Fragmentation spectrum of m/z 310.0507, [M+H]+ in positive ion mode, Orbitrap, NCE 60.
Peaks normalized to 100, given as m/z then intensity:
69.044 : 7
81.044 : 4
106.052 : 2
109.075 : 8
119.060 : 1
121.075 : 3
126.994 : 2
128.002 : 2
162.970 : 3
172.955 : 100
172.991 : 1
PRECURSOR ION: C14H14Cl2N3O+
FORMULA: C14H13Cl2N3O
GROUPS: amide, benzene ring, imidazole, aryl chloride
SMILES: O=C(c1ccc(Cl)cc1Cl)N1CC(Cn2ccnc2)C1
NAME: 1-{[1-(2,4-dichlorobenzoyl)azetidin-3-yl]methyl}-1H-imidazole
